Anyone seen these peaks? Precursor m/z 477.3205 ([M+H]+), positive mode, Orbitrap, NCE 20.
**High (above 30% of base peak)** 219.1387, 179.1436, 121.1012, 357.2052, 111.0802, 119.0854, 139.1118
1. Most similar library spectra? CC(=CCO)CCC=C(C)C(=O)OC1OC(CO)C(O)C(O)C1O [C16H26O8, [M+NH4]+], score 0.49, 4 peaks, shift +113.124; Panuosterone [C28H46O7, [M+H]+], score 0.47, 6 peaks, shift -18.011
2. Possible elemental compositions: C23H45ClN4O4 (+0.6 ppm), C28H44O6 (-1.2 ppm), C24H41ClN8 (-2.2 ppm), C21H42ClFN8O (-4.6 ppm); 34 CHNOPSFCl formulas within 5 ppm
3. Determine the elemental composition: C28H44O6
4. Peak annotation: 357.2052 C22H29O4+; 219.1387 C14H19O2+; 179.1436 C12H19O+; 121.1012 C9H13+; 111.0802 C7H11O+
5. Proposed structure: C=C(CC(O)C(C)(O)C1CCC2(O)C3=CC(=O)C4CC(O)C(O)CC4(C)C3CCC12C)C(C)C
6. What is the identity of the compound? Ergosta-7,24(28)-dien-6-one, 2,3,14,20,22-pentahydroxy-, (2beta,3beta,5beta,22R)-
7. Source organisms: Polyporus umbellatus
